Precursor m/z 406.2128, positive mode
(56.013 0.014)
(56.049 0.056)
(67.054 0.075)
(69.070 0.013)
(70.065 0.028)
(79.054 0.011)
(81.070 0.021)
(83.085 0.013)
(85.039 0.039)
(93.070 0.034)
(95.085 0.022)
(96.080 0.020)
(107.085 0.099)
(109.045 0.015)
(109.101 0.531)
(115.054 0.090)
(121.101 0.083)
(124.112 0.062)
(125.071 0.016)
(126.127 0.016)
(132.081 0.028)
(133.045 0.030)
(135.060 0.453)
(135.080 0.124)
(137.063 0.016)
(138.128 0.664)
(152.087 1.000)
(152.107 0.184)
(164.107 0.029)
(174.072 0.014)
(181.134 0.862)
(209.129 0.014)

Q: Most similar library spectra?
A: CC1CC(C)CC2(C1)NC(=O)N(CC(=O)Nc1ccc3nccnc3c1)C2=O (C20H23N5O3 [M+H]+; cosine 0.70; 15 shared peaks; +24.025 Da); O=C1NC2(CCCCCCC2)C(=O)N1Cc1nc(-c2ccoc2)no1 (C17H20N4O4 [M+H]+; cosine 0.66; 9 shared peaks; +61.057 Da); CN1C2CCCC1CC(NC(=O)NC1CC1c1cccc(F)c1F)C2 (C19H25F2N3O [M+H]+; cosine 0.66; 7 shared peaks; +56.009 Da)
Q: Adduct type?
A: [M+H]+
Q: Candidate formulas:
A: C17H32F4NO3P (-0.2 ppm), C24H27N3O3 (+0.7 ppm), C21H28FN3O4 (-2.1 ppm), C14H28FN9O2S (-3.8 ppm); 40 CHNOPSFCl formulas within 5 ppm
Q: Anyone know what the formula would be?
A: C21H28FN3O4
Q: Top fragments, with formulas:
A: 181.134 C10H17N2O+; 152.107 C9H14NO+; 152.087 C9H11FN+; 138.128 C9H16N+; 135.080 C9H11O+; 135.060 C9H8F+; 109.101 C8H13+; 107.085 C8H11+
Q: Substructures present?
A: amide, imide, alcohol, urea, benzene ring, aryl fluoride
Q: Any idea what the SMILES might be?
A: CC1CC(C)CC2(C1)NC(=O)N(CC(=O)NC(C)C(O)c1ccc(F)cc1)C2=O
Q: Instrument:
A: Orbitrap ID-X
Q: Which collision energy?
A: 60% (normalized)
